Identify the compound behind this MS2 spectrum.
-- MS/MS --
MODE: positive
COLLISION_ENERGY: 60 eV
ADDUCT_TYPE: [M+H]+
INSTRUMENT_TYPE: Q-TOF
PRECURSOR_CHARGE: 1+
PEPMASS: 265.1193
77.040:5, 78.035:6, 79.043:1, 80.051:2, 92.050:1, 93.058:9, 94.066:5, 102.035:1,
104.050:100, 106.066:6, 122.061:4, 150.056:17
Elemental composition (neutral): C13H16N2O4. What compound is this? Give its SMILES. O=C(NC(Cc1ccncc1)C(=O)O)C1CCOC1.
